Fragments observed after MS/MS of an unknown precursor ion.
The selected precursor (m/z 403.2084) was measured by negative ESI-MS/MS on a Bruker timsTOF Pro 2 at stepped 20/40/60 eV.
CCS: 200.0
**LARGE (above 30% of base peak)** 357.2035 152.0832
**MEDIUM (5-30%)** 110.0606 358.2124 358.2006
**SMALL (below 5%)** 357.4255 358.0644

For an [M+HCOO]- ion, the uncharged species has mass 403.2084 - 44.9982 = 358.2102 Da.
We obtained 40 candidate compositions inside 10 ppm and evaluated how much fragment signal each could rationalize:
C17H30N2O6 -0.5 ppm, 98%
C13H27ClN10 -1.9 ppm, 98%
C16H25F3N6 +2.6 ppm, 98%
C18H34N2OS2 -3.0 ppm, 98%
C18H26N6O2 -4.3 ppm, 98%
Explained-intensity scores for C18H26N6O2 and C17H30N2O6 are indistinguishable; the molecular formula is C18H26N6O2 (-4.3 ppm, RDBE 9).
Key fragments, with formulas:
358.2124 C18H26N6O2-, loss of CHO2
357.2035 C18H25N6O2-, loss of formic acid from the adduct (CH2O2)
152.0832 C7H10N3O-, loss of C12H17N3O3
110.0606 C6H8NO-, loss of C13H19N5O3
For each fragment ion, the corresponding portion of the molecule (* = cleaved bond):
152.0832 *Nc1cc(C)nc(COC)n1
110.0606 *C1CCC(=O)N(C)C1*
Verdict: COCc1nc(C)cc(NCC2CCC(=O)N(C)C2c2cnn(C)c2)n1 (formula C18H26N6O2).
